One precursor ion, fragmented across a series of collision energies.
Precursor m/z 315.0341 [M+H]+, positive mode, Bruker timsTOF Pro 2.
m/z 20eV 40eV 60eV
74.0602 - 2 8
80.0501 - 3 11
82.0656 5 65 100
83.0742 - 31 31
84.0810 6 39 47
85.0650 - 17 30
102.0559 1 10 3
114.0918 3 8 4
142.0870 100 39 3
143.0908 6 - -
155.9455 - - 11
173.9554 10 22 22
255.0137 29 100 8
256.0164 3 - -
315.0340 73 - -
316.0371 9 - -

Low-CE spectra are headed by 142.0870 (C7H12NO2+); high-CE spectra are headed by 82.0656 (C5H8N+).
{"formula": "C12H15BrN2O3", "smiles": "COC(=O)CN1CCC(Oc2cncc(Br)c2)C1"}
